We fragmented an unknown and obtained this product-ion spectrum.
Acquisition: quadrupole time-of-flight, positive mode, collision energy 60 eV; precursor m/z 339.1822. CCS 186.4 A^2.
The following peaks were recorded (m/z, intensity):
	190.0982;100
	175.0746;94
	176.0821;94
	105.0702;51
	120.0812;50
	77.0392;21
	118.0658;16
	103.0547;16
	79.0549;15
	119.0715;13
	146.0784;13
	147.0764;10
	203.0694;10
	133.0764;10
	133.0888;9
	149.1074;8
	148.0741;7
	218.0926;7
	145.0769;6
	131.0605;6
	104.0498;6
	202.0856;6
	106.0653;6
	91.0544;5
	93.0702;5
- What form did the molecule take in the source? [M+H]+
- Based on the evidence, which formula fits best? C19H22N4O2
- Top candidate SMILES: Cc1nc2c(c(C)c1CC(=O)NC(C)c1ccccc1)c(=O)[nH]n2C
- What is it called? N-(1-phenylethyl)-2-{1,4,6-trimethyl-3-oxo-1H,2H,3H-pyrazolo[3,4-b]pyridin-5-yl}acetamide
